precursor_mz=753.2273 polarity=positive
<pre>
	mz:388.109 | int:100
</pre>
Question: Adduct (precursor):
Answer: [2M+Na]+
Question: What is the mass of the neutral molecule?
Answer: 365.1187
Question: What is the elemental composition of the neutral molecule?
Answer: C17H17F2N3O4
Question: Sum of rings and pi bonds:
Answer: 10
Question: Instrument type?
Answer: Bruker timsTOF Pro 2
Question: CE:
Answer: 20/40/60 eV combined
Question: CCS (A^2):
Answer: 268.6
